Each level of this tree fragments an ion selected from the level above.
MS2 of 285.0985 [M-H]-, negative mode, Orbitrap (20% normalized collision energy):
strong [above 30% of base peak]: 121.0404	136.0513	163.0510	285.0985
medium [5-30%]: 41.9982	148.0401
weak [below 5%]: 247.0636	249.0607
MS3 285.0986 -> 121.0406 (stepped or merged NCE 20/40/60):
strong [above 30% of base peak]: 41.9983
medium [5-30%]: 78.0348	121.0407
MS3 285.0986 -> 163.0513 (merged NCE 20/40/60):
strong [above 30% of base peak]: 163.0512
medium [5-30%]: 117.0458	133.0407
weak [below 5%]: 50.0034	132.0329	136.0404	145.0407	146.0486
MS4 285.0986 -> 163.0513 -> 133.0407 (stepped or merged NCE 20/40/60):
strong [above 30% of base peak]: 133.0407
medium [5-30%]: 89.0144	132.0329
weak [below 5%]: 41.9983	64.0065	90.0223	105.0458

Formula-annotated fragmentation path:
C14H13N4O3- -(C8H8N2O2)-> C6H5N2O-
C14H13N4O3- -(C6H6N2O)-> C8H7N2O2- -(CH2O)-> C7H5N2O-
- Deduce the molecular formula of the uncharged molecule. C14H14N4O3
- Record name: Pyridoxal isonicotinoyl hydrazone
- Molecular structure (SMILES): c1cnccc1C(=O)NN=Cc1c(CO)cnc(C)c1O
